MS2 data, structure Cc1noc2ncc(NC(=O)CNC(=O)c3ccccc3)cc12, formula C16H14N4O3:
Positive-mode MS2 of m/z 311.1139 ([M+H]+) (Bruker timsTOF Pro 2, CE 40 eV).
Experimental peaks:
big peaks, above 30% of base peak | 77.0389 [C6H5+]; 105.0338 [C7H5O+]
mid-size peaks, 5-30% | 150.0668 [C7H8N3O+]; 162.0661 [C8H8N3O+]
small peaks, below 5% | 81.0448; 109.0394
Ion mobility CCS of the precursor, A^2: 177.4
